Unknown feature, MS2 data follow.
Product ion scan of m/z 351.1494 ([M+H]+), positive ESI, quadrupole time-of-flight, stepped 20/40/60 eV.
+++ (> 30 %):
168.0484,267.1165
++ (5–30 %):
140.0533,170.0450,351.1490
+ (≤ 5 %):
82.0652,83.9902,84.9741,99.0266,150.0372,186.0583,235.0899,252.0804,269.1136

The [M+H]+ assignment implies a neutral mass of 351.1494 - 1.0073 = 350.1421 Da.
Formula: C16H22N4O3S, +2.5 ppm, RDBE 8 (one of 71 candidates at 10 ppm).
Fragments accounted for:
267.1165 C13H19N2O2S+, loss of C3H4N2O
168.0484 C8H10NOS+, loss of C8H13N3O2
140.0533 C7H10NS+, loss of C9H13N3O3
Product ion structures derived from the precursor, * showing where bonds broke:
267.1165 *C1CC(OC)CN1C(=O)c1csc(CC(C)C)n1
168.0484 *C(=O)c1csc(CC(C)C)n1
140.0533 *c1csc(CC(C)C)n1
Our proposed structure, COC1CC(c2nnc(C)o2)N(C(=O)c2csc(CC(C)C)n2)C1, matches the formula C16H22N4O3S.
A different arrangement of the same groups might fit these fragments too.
